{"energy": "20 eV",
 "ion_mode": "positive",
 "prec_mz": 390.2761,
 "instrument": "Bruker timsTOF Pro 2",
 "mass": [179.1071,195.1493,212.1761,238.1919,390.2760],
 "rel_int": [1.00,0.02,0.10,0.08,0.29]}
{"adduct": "[M+H]+", "neutral_mass": "389.2678", "formula": "C22H35N3O3", "fragments": "238.1919 C13H24N3O+, 212.1761 C11H22N3O+, 179.1071 C11H15O2+", "smiles": "COc1ccc(C(C)NC(=O)N2CCC(N3CCCCC3)CC2)c(C)c1OC"}
